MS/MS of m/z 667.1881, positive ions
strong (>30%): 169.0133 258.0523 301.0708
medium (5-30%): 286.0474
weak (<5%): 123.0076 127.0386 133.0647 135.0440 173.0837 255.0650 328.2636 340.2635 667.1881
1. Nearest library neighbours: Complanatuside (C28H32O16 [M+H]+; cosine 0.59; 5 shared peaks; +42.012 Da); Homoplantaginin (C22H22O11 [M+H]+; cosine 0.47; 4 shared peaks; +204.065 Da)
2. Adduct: [M+H]+
3. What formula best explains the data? C30H34O17
4. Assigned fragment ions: 301.0708 C16H13O6+; 286.0474 C15H10O6+; 258.0523 C14H10O5+; 169.0133 C7H5O5+
5. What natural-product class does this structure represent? Shikimates and Phenylpropanoids; Flavonoids
6. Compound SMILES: COc1ccc(-c2cc(=O)c3c(O)cc(OC4OC(CO)C(O)C(O)C4OC4OC(COC(C)=O)C(O)C(O)C4O)c(O)c3o2)cc1
7. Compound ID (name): 7-[2-O-(6-O-Acetyl-beta-D-allopyranosyl)-beta-D-glucopyranosyloxy]-5,8-dihydroxy-4'-methoxyflavone
8. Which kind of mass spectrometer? Orbitrap ID-X, MSn scans merged into one pseudo-MS2
9. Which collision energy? NCE 20/30/40/60 merged
